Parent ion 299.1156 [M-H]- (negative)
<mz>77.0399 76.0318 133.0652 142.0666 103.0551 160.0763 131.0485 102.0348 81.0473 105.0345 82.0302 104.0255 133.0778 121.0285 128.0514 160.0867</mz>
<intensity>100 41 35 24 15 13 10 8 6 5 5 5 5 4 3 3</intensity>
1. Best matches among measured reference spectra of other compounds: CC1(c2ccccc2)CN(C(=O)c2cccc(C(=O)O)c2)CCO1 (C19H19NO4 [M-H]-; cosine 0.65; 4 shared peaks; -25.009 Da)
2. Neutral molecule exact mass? 300.1222
3. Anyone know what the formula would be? C15H16N4O3
4. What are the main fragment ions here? 160.0763 C10H10NO-, 142.0666 C10H8N-, 105.0345 C7H5O-, 104.0255 C5H2N3-, 82.0302 C4H4NO-, 81.0473 C4H5N2-, 77.0399 C6H5-, 76.0318 C6H4-
5. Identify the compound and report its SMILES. Cn1cc(CN(C(=O)c2ccc(C(=O)O)cc2)C2CC2)nn1
6. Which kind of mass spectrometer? Bruker timsTOF Pro 2
7. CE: 60 eV
8. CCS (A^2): 170.4
